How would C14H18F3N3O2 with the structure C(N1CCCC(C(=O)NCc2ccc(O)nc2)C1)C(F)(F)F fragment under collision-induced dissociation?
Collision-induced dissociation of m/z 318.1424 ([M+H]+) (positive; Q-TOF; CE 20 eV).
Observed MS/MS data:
(318.1429 1.00) <C14H19F3N3O2+>|(223.1061 0.03) <C9H14F3N2O+>|(211.1058 0.96) <C8H14F3N2O+>|(194.0795 0.17) <C8H11F3NO+>|(166.0845 0.24) <C7H11F3N+>|(125.0717 0.04)|(108.0451 0.25)
Ion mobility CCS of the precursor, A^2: 171.4
